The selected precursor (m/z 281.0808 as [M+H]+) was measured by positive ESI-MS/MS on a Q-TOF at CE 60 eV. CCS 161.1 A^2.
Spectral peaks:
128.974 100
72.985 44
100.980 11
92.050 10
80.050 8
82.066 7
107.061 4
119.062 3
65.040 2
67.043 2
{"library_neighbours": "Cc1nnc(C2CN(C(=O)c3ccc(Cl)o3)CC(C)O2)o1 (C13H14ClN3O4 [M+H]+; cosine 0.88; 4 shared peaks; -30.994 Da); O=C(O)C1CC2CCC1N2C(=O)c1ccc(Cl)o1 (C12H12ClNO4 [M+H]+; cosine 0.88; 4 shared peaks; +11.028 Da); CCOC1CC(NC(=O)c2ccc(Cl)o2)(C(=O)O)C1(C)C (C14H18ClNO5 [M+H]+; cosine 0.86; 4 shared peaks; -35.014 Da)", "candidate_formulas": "C17H12O4 (-0.1 ppm), C12H13ClN4O2 (+2.9 ppm), C18H8N4 (-4.9 ppm), C6H13F4N4O2P (+8.2 ppm), C9H17ClN4O2S (-9.1 ppm); 44 CHNOPSFCl formulas within 10 ppm", "formula": "C12H13ClN4O2", "rdbe": "8", "groups": "amide; pyrrolidine; furan; pyrazole; aryl chloride", "smiles": "Nc1cn[nH]c1C1CCN(C(=O)c2ccc(Cl)o2)C1"}
